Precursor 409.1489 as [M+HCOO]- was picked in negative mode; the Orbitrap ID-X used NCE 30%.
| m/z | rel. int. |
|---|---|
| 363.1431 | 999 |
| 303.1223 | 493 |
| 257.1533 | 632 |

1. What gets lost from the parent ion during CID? CH2O2 (formic acid from the adduct) to 363.1431
2. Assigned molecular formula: C19H24O7
3. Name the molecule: Gibberellin A79
4. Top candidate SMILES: C=C1CC23CC1CCC2C12OC(=O)C(C)(C(O)C(O)C1O)C2C3C(=O)O
